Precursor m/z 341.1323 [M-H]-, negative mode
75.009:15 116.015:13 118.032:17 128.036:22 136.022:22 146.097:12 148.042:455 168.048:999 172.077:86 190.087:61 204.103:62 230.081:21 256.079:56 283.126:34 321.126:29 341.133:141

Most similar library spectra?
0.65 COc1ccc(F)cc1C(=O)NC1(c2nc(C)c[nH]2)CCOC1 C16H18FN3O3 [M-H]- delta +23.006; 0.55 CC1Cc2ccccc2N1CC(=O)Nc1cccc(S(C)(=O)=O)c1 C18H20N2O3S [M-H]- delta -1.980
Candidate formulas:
C16H20F2N2O4 (+1.4 ppm), C11H23FN4O5S (+6.6 ppm), C12H16F2N8O2 (+9.2 ppm); 65 CHNOPSFCl formulas within 10 ppm
Best-fit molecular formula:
C16H20F2N2O4
Peak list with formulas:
283.126 C14H17F2N2O2-; 256.079 C12H12F2NO3-; 204.103 C12H14NO2-; 190.087 C11H12NO2-; 172.077 C11H10NO-; 168.048 C5H8F2NO3-; 148.042 C5H7FNO3-
Substructures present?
amide, lactam, alcohol, benzene ring, morpholine
Connectivity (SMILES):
CCN1C(=O)COC(C(=O)NCC(F)(F)CO)C1c1ccccc1
Instrument:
Bruker timsTOF Pro 2
CE:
20 eV
Collision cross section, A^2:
175.4
